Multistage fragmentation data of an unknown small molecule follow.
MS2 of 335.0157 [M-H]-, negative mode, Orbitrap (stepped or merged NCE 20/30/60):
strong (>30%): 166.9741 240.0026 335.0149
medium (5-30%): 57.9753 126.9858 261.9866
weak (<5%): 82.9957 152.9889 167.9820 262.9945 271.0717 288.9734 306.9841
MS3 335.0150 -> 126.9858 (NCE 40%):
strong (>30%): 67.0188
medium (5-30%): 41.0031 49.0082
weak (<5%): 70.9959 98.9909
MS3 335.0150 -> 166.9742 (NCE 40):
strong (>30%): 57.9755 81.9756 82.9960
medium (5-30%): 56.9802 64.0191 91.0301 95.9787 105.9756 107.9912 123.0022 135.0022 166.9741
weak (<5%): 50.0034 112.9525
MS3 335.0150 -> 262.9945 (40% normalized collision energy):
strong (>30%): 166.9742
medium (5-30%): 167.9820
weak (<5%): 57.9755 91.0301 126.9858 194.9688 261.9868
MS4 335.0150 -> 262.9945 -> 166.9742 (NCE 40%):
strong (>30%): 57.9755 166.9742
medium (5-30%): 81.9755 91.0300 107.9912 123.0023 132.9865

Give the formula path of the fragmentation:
C14H11N2O4S2- -(C8H8O4)-> C6H3N2S2-
C14H11N2O4S2- -(C3H4O2)-> C11H7N2O2S2- -(C5H4O2)-> C6H3N2S2-
formula: C14H12N2O4S2
smiles: CCOC(=O)c1sc(NC(=O)c2ccco2)c(SC#N)c1C
